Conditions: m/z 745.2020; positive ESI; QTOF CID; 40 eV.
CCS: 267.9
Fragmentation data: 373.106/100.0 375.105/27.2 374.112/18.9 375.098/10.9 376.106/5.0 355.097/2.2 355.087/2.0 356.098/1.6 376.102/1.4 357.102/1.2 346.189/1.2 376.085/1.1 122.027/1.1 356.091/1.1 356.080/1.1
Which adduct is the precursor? [2M+H]+. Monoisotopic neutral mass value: 372.0989. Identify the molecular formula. C18H17ClN4O3. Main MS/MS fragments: 373.106 C18H18ClN4O3+. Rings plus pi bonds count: 12. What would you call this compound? N-[(7-chloro-4-oxo-3,4-dihydroquinazolin-2-yl)methyl]-2-oxo-N-propyl-1,2-dihydropyridine-4-carboxamide. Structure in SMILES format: CCCN(Cc1nc2cc(Cl)ccc2c(=O)[nH]1)C(=O)c1cc[nH]c(=O)c1.
